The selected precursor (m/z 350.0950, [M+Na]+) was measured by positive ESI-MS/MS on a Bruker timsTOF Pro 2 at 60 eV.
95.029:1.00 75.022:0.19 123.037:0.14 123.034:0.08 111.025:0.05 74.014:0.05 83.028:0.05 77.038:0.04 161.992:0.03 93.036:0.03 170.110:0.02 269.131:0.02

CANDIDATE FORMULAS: C14H16ClF2N5 (-1.4 ppm), C14H18FN3O3S (+1.5 ppm), C12H23FNO4PS (-3.6 ppm); 56 CHNOPSFCl formulas within 10 ppm
FORMULA: C14H18FN3O3S
DIAGNOSTIC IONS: 77.038 = phenyl
GROUPS: sulfonamide, benzene ring, aryl fluoride
SMILES: o1nc(CN(CC)S(=O)(=O)c2ccccc2F)nc1CCC
